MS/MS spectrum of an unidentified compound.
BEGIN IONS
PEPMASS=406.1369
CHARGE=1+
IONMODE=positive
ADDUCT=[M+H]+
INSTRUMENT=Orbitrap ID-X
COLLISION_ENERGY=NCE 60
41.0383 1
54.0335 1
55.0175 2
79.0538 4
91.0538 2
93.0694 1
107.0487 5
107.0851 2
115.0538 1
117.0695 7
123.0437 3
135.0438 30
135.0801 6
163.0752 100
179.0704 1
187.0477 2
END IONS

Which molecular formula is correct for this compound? C20H18F3N3O3. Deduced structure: C(F)(F)(F)c1nc2ccccc2n1CC(=O)NCc1ccc2c(c1)OCCCO2. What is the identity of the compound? N-[(3,4-DIHYDRO-2H-1,5-BENZODIOXEPIN-7-YL)METHYL]-2-[2-(TRIFLUOROMETHYL)-1H-1,3-BENZODIAZOL-1-YL]ACETAMIDE.
